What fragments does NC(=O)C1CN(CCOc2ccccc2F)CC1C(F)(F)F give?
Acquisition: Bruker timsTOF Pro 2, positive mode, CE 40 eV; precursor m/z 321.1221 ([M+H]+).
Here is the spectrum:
{91.0549 / 6, 96.0813 / 29, 109.0269 / 5, 109.0453 / 6, 124.0761 / 6, 137.0212 / 12, 137.0451 / 6, 138.0530 / 23, 139.0557 / 15, 164.0686 / 100, 168.0821 / 6, 180.0640 / 6, 192.0636 / 12, 193.0712 / 15, 209.0900 / 20, 276.1013 / 12}
